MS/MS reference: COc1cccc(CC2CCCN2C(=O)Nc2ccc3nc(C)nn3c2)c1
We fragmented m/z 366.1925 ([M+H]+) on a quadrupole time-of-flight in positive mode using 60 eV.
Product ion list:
m/z (Th);norm. int.
106.0408;83
107.0245;61
119.0248;92
134.0358;108
175.0619;999
